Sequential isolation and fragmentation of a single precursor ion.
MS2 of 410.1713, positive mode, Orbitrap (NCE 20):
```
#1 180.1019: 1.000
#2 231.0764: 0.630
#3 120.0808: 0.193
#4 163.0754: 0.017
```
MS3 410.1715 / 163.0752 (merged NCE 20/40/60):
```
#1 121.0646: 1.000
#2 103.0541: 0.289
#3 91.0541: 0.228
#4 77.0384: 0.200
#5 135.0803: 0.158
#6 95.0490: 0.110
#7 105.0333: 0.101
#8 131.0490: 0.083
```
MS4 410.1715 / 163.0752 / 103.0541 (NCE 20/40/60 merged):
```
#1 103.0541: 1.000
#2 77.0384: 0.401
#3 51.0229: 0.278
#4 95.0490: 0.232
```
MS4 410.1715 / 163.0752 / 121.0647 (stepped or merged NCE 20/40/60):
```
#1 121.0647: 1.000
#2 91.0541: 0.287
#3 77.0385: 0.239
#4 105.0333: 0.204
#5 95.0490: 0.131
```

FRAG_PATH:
C22H24N3O5+, minus C12H13N3O3 gives C10H11O2+, minus C2H4O2 gives C8H7+
C22H24N3O5+, minus C12H13N3O3 gives C10H11O2+, minus C2H2O gives C8H9O+
Adduct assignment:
[M+H]+
Determine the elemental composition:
C22H23N3O5
So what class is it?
Amino acids, peptides, and analogues
Suggested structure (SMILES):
COC(=O)C(Cc1ccccc1)NC(=O)CCC1NC(=O)c2ccccc2NC1=O
